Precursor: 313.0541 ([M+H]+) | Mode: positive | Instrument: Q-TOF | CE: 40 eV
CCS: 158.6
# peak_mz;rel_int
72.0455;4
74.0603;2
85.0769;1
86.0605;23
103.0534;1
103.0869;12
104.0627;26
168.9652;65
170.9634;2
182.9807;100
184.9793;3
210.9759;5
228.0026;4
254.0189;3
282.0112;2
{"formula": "C13H17BrN2O2", "groups": "amide, benzene ring, aryl bromide", "smiles": "c1cc(Br)ccc1CCC(=O)NCCC(=O)NC"}
